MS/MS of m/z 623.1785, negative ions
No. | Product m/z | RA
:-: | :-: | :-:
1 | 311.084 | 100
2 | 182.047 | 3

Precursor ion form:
[2M-H]-
Best-fit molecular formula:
C14H14F2N2O4
Which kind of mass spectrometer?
Bruker timsTOF Pro 2
Energy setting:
20 eV
Collision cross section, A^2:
237.9
